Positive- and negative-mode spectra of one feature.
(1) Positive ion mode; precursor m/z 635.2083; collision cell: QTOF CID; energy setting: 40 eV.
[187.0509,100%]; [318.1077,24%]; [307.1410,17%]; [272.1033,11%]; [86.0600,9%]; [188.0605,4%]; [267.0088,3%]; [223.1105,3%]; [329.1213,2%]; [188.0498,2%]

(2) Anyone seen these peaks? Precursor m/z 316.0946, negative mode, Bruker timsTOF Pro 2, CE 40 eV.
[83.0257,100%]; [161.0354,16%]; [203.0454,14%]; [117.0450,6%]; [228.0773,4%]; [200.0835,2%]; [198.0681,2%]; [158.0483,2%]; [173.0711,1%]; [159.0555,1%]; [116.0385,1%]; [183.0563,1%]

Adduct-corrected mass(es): 317.1005 from 635.2083 as [2M+H]+; 317.1019 from 316.0946 as [M-H]-.
FORMULA	C15H15N3O5
FRAGMENTS	from the [M-H]- precursor, 228.0773 C12H10N3O2-, 117.0450 C7H5N2-, 83.0257 C3H3N2O-
SMILES	C1COCC(C(=O)O)N1C(=O)c1cccc(-c2noc(C)n2)c1
